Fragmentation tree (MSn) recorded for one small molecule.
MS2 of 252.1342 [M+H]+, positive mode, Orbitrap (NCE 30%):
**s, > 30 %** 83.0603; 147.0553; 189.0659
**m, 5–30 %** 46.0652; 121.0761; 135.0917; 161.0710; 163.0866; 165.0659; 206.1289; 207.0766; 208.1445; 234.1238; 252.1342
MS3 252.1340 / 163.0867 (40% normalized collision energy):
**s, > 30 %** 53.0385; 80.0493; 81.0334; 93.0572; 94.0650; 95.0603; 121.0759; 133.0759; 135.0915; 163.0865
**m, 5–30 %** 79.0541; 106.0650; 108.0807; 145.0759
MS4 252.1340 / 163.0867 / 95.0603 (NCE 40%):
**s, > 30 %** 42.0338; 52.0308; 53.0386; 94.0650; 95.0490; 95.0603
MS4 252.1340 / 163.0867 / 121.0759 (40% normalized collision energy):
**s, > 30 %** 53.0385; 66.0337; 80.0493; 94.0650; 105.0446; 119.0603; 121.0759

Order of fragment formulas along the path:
C12H18N3O3+, minus C3H7NO2 gives C9H11N2O+, minus C4H4O gives C5H7N2+
C12H18N3O3+, minus C3H7NO2 gives C9H11N2O+, minus C2H2O gives C7H9N2+
Q: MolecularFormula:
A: C12H17N3O3
Q: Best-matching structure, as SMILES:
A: CCN1C(=O)CCC(C(=O)O)C1c1ccnn1C
